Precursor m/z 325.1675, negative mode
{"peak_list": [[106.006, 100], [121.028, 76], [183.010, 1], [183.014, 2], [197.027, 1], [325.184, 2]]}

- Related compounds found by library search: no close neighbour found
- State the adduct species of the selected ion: [M-H]-
- Monoisotopic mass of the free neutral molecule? 326.1743
- Best-fit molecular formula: C18H22N4O2
- Substructure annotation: tertiary amine, nitrile, benzene ring, morpholine
- Propose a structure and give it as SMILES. Cc1ccc(C(CNc2oc(C)nc2C#N)N2CCOCC2)cc1
- MS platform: Bruker timsTOF Pro 2
- CE: 40 eV
- Collision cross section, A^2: 186.9
